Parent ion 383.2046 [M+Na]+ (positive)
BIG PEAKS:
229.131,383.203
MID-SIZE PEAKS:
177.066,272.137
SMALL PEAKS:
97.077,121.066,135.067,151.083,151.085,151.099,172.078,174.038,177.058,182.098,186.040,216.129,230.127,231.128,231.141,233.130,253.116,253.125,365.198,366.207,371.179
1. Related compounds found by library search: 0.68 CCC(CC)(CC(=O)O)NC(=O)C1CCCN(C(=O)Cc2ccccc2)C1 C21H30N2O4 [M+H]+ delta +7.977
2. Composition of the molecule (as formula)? C19H28N4O3
3. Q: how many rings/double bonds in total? 8
4. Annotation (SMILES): Cc1cc(C)c(NC(=O)CN(C)C(=O)NC2CCCCNC2=O)c(C)c1
5. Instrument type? Bruker timsTOF Pro 2
6. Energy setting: 40 eV
7. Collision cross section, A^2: 196.7
